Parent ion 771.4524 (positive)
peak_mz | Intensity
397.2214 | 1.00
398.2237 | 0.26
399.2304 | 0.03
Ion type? [2M+Na]+. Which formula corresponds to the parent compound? C20H30N4O3. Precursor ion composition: C40H60N8NaO6+. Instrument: Bruker timsTOF Pro 2. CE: stepped 20/40/60 eV. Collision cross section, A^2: 269.4.
